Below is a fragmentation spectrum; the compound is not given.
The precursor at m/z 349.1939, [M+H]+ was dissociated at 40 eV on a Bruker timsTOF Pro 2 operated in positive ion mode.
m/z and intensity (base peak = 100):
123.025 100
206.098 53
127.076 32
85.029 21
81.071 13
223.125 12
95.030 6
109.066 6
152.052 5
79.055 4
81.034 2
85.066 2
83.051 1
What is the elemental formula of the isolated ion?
C19H26FN2O3+
Identify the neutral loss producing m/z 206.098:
C7H13NO2
Proposed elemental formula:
C19H25FN2O3
What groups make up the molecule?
amide; benzene ring; piperidine; aryl fluoride
Putative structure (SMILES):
O=C(CCC1CCCO1)NC1CCN(C(=O)c2ccccc2F)CC1
